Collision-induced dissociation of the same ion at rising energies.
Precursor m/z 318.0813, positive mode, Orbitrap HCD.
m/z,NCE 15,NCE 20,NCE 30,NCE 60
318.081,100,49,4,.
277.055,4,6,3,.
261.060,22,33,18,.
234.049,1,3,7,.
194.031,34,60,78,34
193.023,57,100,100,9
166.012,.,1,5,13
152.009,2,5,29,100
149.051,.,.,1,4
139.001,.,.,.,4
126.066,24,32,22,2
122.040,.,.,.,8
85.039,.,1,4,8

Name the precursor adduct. [M+H]+. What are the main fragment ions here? 194.031 C9H7FN2S+; 193.023 C9H6FN2S+; 126.066 C5H8N3O+. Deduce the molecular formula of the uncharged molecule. C14H12FN5OS. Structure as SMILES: c1(C(C)=NNc2nc(-c3ccc(F)cc3)cs2)nonc1C.
